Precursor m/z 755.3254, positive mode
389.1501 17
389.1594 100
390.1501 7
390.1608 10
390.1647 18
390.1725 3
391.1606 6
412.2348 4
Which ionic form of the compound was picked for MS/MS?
[2M+Na]+
State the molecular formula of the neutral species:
C20H22N4O3
Instrument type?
Bruker timsTOF Pro 2
CE:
20 eV
CCS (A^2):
270.0
